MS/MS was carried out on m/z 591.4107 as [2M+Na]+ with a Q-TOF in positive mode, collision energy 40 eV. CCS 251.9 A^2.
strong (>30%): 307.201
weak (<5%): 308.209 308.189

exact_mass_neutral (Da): 284.2100
Based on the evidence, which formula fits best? C15H28N2O3
